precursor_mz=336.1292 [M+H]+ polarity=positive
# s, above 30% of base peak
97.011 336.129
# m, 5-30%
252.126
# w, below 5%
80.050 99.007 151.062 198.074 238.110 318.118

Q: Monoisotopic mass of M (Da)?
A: 335.1216
Q: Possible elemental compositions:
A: C9H17F4N5O4 (+0.8 ppm), C15H18FN5OS (+0.9 ppm), C9H20F3N5O3S (-5.9 ppm), C8H23FN5O4PS (+8.0 ppm); 57 CHNOPSFCl formulas within 10 ppm
Q: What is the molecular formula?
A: C15H18FN5OS
Q: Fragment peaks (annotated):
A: 252.126 C11H15FN5O+, 97.011 C5H5S+
Q: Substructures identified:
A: amide, tertiary amine, pyrrolidine, thiophene
Q: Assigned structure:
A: Nc1nccnc1C(=O)NCC1CC(F)CN1Cc1cccs1
Q: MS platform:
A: Bruker timsTOF Pro 2
Q: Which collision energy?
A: 20 eV
Q: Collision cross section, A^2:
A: 172.4
